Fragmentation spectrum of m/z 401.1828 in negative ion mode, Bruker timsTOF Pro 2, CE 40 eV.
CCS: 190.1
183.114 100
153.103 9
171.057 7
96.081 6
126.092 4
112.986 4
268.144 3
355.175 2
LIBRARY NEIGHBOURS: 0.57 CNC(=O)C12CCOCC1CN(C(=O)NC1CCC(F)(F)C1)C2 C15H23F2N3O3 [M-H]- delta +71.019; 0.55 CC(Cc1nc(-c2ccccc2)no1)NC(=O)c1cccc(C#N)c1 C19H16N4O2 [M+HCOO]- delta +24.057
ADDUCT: [M+HCOO]-
FORMULA: C19H24N4O3
FRAGMENTS: 183.114 C9H15N2O2-; 171.057 C10H7N2O-; 153.103 C8H13N2O-
GROUPS: amide, benzene ring, pyrrolidine, pyrazole
NAME: (3aR,7aR)-N-methyl-2-[2-(1-methyl-1H-indazol-3-yl)acetyl]-octahydropyrano[3,4-c]pyrrole-7a-carboxamide
SMILES: CNC(=O)C12CCOCC1CN(C(=O)Cc1nn(C)c3ccccc13)C2
